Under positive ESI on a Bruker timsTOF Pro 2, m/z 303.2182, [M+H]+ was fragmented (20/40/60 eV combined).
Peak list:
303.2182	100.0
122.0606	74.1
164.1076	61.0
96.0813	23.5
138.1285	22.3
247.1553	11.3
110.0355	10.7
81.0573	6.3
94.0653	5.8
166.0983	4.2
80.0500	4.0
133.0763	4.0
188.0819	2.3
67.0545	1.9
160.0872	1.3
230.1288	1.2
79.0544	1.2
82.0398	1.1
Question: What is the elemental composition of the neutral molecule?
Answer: C17H26N4O
Question: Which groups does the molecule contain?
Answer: amide; pyrazole
Question: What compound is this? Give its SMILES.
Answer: Cc1cc(C(=O)Nc2cnn(CC(C)C)c2)c(C)n1C(C)C
